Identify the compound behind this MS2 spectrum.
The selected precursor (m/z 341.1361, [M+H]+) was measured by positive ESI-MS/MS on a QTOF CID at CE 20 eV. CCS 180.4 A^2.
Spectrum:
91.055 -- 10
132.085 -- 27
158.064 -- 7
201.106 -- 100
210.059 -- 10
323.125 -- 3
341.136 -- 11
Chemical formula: C16H24N2O2S2. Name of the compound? 2-ethyl-N-(2-phenylmethanesulfinylethyl)thiomorpholine-4-carboxamide. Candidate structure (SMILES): CCC1CN(C(=O)NCCS(=O)Cc2ccccc2)CCS1.
